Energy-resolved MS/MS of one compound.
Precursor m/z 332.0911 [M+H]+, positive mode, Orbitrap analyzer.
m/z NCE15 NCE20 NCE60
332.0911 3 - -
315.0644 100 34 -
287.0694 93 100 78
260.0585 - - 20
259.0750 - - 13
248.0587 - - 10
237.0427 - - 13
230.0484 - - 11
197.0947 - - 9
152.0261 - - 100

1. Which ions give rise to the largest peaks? 315.0644 C15H12ClN4O2+; 287.0694 C14H12ClN4O+; 259.0750 C13H12ClN4+
2. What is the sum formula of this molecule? C15H14ClN5O2
3. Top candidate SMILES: Cc1nn(CC(N)=O)c(=O)c2nn(-c3ccccc3Cl)c(C)c12
